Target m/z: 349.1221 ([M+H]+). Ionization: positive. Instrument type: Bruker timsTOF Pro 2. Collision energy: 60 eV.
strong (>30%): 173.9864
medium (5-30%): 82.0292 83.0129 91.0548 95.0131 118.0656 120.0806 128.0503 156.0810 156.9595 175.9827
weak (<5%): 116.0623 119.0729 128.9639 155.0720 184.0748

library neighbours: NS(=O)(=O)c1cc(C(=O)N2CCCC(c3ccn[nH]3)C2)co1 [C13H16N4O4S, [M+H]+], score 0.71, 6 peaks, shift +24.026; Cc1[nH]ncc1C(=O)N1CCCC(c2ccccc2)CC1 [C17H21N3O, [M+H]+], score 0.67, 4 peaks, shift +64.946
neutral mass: 348.1144
formula: C17H20N2O4S
precursor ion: C17H21N2O4S+
fragments: 173.9864 C5H4NO4S+, 156.9595 C5HO4S+, 156.0810 C11H10N+, 128.0503 C9H6N+, 91.0548 C7H7+
smiles: CC(C)(C)c1ccc2c(c1)CCN2C(=O)c1coc(S(N)(=O)=O)c1
name: 4-(5-tert-butyl-2,3-dihydro-1H-indole-1-carbonyl)furan-2-sulfonamide
